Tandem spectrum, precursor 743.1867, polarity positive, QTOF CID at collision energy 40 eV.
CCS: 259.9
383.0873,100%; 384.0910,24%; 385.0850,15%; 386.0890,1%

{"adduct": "[2M+Na]+", "formula": "C15H21FN2O3S2", "precursor_ion": "C30H42F2N4NaO6S4+", "rdbe": "6"}
